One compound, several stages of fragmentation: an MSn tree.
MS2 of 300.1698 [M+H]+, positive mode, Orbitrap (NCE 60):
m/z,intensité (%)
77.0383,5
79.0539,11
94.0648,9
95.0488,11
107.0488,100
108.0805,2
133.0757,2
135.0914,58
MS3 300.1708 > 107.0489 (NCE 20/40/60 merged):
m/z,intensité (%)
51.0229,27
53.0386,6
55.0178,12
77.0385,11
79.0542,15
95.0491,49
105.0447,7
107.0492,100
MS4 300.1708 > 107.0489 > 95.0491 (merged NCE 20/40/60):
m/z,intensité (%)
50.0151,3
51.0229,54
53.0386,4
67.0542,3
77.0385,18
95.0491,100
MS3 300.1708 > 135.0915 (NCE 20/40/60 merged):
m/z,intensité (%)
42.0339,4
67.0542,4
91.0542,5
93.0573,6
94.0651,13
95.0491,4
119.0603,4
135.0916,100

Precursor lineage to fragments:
C17H22N3O2+ -(C10H15N3O)-> C7H7O+ -(C)-> C6H7O+
C17H22N3O2+ -(C9H11NO2)-> C8H11N2+
- What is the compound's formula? C17H21N3O2
- Structure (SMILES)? CN(Cc1cccc(O)c1)C(=O)C1CCc2cnn(C)c2C1
